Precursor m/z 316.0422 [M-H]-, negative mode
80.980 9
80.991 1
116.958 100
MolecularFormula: C13H16ClNO4S
Product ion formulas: 116.958 C4H2ClS-; 80.980 C4HS-
SMILES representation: O=C(O)CCN(CC1CCCO1)C(=O)c1ccc(Cl)s1
Which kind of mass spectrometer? Bruker timsTOF Pro 2
Energy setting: 40 eV
CCS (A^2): 182.2
